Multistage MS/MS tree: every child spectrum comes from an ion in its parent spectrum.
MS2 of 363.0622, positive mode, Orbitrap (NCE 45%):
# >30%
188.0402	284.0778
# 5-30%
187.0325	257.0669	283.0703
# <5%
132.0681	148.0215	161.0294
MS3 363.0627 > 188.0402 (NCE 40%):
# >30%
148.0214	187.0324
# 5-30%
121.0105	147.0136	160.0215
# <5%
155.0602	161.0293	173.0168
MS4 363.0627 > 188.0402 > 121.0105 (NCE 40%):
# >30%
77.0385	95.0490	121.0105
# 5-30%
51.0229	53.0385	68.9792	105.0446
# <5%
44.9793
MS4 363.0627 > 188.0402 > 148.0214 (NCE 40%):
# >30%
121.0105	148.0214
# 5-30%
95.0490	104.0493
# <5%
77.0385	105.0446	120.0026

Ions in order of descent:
C17H16FN2O2S2+ -(C7H8FO2S)-> C10H8N2S+ -(C2H2N)-> C8H6NS+
Adduct	[M+H]+
Formula	C17H15FN2O2S2
Smiles	CS(=O)(=O)Nc1ccc(-c2csc(Cc3ccc(F)cc3)n2)cc1
